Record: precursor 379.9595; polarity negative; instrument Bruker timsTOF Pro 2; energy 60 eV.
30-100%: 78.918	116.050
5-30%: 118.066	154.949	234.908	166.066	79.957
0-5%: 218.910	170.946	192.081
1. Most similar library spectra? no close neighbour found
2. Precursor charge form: [M-H]-
3. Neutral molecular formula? C15H12BrNO4S
4. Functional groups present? carboxylic acid, aniline nitrogen, sulfonamide, benzene ring, aryl bromide
5. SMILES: O=C(O)c1cccc2c1N(S(=O)(=O)c1ccc(Br)cc1)CC2
6. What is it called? 1-(4-bromobenzenesulfonyl)-2,3-dihydro-1H-indole-7-carboxylic acid
